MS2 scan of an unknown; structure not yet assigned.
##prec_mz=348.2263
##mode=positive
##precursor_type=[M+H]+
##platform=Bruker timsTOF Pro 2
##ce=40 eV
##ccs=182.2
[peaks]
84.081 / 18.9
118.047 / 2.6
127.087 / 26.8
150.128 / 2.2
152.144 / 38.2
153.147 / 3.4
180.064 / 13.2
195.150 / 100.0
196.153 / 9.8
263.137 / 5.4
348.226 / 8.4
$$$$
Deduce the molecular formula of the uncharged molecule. C17H28F3N3O
Connectivity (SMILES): O=C(NC1CCN(C2CCCC2)CC1)N1CCC(C(F)(F)F)CC1
Title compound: N-(1-cyclopentylpiperidin-4-yl)-4-(trifluoromethyl)piperidine-1-carboxamide
